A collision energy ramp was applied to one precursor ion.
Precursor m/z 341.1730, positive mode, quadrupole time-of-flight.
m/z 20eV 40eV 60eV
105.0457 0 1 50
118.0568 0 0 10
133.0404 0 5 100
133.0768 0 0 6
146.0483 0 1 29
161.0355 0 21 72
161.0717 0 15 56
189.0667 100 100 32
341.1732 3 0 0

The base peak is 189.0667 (C10H9N2O2+) when the collision energy is low and 133.0404 (C7H5N2O+) when it is high.
Q: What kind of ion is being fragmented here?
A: [M+H]+
Q: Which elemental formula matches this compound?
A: C17H20N6O2
Q: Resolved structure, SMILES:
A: CCn1c(=O)[nH]c2cc(C(=O)N3CCC(n4cncn4)CC3)ccc21
